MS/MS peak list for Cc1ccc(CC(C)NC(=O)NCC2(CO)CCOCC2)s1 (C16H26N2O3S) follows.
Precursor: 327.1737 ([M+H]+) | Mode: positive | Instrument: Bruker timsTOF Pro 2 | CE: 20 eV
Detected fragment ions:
abundant [>30%] | 139.0580 [C8H11S+], 146.1183 [C7H16NO2+]
less abundant [5-30%] | 128.1074 [C7H14NO+], 129.0915 [C7H13O2+], 156.0847 [C8H14NS+], 327.1744 [C16H27N2O3S+]
low abundance [<5%] | 172.0970 [C8H14NO3+], 309.1634 [C16H25N2O2S+]
CCS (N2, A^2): 173.2
